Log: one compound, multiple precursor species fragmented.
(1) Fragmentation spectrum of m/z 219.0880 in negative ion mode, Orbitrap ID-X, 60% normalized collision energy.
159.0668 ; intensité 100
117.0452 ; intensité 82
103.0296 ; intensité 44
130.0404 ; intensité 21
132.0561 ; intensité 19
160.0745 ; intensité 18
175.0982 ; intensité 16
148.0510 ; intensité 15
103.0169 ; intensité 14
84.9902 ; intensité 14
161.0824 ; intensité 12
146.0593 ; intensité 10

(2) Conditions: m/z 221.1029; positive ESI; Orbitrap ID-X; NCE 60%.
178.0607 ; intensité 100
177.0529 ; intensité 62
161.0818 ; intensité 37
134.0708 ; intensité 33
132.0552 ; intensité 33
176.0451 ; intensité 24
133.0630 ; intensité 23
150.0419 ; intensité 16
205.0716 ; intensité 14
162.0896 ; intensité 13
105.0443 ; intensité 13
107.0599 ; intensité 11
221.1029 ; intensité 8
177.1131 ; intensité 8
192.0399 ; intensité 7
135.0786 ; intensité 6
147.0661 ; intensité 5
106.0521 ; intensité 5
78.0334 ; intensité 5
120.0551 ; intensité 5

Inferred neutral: 220.0953 from 219.0880 as [M-H]-, 220.0956 from 221.1029 as [M+H]+
Formula	C10H12N4O2
Fragments	from the [M-H]- precursor, 160.0745 C8H8N4-; 159.0668 C8H7N4-; 132.0561 C7H6N3-; 130.0404 C7H4N3-; 117.0452 C7H5N2-
Name	4-(dimethylamino)-7-methyl-7H-pyrrolo[2,3-d]pyrimidine-6-carboxylic acid
Smiles	CN(C)c1ncnc2c1cc(C(=O)O)n2C
